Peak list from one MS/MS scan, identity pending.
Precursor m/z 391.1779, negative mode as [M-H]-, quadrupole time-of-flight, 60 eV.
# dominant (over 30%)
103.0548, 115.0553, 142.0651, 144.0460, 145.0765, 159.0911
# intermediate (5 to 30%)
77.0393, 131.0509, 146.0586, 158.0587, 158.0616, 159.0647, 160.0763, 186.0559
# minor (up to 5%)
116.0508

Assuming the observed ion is [M-H]-, M is 391.1779 + 1.0073 = 392.1852 Da.
10 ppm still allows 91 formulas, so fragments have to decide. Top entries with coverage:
C22H24N4O3 +0.9 ppm, 100%
C19H25FN4O4 -2.1 ppm, 100%
C20H29N2O4P -3.4 ppm, 100%
Coverage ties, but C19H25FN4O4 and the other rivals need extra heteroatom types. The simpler C22H24N4O3 is right (+0.9 ppm; RDBE 13).
Fragment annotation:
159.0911 C10H11N2-, loss of C12H12N2O3
158.0616 C10H8NO-, loss of C12H15N3O2
145.0765 C9H9N2-, loss of C13H14N2O3
144.0460 C9H6NO-, loss of C13H17N3O2
142.0651 C10H8N-, loss of C12H15N3O3
115.0553 C9H7-, loss of C13H16N4O3
103.0548 C8H7-, loss of C14H16N4O3
Substructures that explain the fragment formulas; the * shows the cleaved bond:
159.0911 *CN1CCc2ccc(N*)cc2C1
158.0616 *CN1CCc2ccccc2C1=O
145.0765 *Nc1ccc2c(c1)CN(*)CC2
144.0460 *N1CCc2ccccc2C1=O
The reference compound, NC(=O)CN1CCc2ccc(NC(=O)CN3CCc4ccccc4C3=O)cc2C1, has the formula C22H24N4O3.
